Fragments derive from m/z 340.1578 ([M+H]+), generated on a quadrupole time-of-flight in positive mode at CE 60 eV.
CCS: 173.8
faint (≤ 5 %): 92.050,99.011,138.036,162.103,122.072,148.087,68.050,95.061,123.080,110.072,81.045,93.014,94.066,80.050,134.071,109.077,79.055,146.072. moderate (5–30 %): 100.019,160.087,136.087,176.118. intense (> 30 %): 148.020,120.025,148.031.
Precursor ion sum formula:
C18H19FN5O+
Write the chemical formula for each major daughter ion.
176.118 C10H14N3+; 160.087 C9H10N3+; 148.020 C8H3FNO+; 136.087 C7H10N3+; 120.025 C7H3FN+
Lost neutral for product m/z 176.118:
C8H5FN2O
Which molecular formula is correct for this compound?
C18H18FN5O
Enter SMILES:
N#Cc1c(F)cccc1C(=O)N1CCCC(c2n[nH]c(C3CC3)n2)C1
